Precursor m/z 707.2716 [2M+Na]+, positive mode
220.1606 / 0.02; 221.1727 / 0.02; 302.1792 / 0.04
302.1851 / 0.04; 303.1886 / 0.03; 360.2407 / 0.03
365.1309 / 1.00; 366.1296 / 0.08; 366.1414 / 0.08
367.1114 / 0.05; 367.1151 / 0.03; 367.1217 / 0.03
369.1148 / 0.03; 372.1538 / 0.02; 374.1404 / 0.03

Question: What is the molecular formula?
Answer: C19H22N2O2S
Question: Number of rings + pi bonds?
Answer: 10
Question: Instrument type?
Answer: Bruker timsTOF Pro 2
Question: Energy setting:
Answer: 60 eV
Question: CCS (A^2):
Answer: 263.4
